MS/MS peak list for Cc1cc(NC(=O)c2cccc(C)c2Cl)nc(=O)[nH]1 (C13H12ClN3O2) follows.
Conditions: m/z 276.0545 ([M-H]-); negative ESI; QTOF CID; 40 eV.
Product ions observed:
mz,intensity,formula
81.046,10,C4H5N2-
150.031,29,C6H4N3O2-
182.047,3,
192.023,4,
193.017,100,
196.065,8,
197.072,13,
199.054,3,
233.050,38,
240.080,4,C13H10N3O2-
